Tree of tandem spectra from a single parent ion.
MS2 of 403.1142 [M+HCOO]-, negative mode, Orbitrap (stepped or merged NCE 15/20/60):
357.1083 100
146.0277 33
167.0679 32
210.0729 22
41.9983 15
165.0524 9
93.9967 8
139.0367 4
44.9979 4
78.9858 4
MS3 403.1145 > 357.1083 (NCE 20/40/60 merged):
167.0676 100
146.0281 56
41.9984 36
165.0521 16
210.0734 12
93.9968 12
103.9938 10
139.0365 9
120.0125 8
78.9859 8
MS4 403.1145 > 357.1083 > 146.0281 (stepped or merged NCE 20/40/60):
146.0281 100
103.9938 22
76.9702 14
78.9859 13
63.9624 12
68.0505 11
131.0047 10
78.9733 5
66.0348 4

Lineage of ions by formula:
C17H21F2N2O5S- -(CH2O2)-> C16H19F2N2O3S- -(C11H11F2NO)-> C5H8NO2S-
FORMULA	C16H20F2N2O3S
SMILES	CC1(c2ccc(F)c(F)c2)CC1C(=O)NC1CC(NS(C)(=O)=O)C1
